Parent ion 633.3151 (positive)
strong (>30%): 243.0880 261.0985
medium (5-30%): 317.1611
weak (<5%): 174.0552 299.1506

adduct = [2M+H]+
formula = C16H20N4O3
fragments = 317.1611 C16H21N4O3+, 261.0985 C12H13N4O3+, 243.0880 C12H11N4O2+, 174.0552 C10H8NO2+
smiles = n1(C(C)(C)C)cnc(C(=O)Nc2cc(C(=O)O)c(C)cc2C)n1
name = 5-(1-tert-butyl-1H-1,2,4-triazole-3-amido)-2,4-dimethylbenzoic acid
instrument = Bruker timsTOF Pro 2
collision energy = 40 eV
ccs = 267.6
